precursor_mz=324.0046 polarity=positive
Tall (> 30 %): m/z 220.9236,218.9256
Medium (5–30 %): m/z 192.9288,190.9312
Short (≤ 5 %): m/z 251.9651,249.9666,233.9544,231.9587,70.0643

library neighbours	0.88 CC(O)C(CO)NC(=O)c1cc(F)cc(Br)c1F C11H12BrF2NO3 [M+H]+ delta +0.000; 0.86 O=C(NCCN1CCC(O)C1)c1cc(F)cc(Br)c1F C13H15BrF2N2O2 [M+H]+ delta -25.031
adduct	[M+H]+
formula	C11H12BrF2NO3
fragments	249.9666 C11H6BrFN+, 218.9256 C7H2BrF2O+, 190.9312 C6H2BrF2+
name	3-bromo-N-[(2S)-2,3-dihydroxypropyl]-2,5-difluoro-N-methylbenzamide
smiles	N(C)(CC(O)CO)C(=O)c1cc(F)cc(Br)c1F
instrument	Bruker timsTOF Pro 2
collision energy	40 eV
ccs	158.2
